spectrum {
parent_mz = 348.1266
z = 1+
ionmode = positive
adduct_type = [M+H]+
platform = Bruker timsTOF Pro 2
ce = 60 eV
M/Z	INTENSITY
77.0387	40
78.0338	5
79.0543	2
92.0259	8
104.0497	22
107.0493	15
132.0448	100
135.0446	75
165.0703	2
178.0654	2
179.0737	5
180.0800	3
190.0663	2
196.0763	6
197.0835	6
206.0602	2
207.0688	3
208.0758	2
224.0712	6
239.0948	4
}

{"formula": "C18H21NO4S", "groups": "amide, methoxy, benzene ring", "smiles": "COc1ccc(C(=O)Nc2cccc(CS(=O)(=O)C(C)C)c2)cc1"}
